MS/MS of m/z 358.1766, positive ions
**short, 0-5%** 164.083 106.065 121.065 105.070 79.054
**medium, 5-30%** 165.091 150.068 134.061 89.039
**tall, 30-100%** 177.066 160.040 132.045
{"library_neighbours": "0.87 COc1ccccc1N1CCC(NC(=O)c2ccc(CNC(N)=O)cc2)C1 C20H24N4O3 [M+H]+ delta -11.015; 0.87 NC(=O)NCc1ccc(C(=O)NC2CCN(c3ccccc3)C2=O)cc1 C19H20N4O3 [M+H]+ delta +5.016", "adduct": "[M+H]+", "candidate_formulas": "C14H26F3N3O2S (-1.3 ppm), C19H23N3O4 (+1.3 ppm), C20H19N7 (-2.4 ppm), C14H32ClN3OS2 (+5.0 ppm), C20H24FN3S (+5.1 ppm); 55 CHNOPSFCl formulas within 10 ppm", "formula": "C19H23N3O4", "fragments": "177.066 C9H9N2O2+; 165.091 C10H13O2+; 160.040 C9H6NO2+; 134.061 C8H8NO+; 132.045 C8H6NO+", "name": "4-[(carbamoylamino)methyl]-N-[2-(3,4-dimethoxyphenyl)ethyl]benzamide", "smiles": "COc1ccc(CCNC(=O)c2ccc(CNC(N)=O)cc2)cc1OC", "instrument": "Bruker timsTOF Pro 2", "collision_energy": "40 eV", "ccs": "174.6"}
